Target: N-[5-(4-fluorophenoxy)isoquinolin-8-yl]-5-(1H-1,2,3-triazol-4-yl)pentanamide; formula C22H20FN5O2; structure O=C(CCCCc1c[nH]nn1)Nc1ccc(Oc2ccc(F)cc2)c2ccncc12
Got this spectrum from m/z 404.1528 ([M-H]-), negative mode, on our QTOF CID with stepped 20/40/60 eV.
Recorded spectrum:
strong (over 30%) at m/z 150.0672 [C7H8N3O-],158.0489,253.0789 [C15H10FN2O-],404.1530 [C22H19FN5O2-].
medium (5 to 30%) at m/z 129.0453 [C8H5N2-],185.0357 [C10H5N2O2-].
weak (up to 5%) at m/z 94.0405 [C4H4N3-],157.0402 [C9H5N2O-].
Collision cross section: 203.7
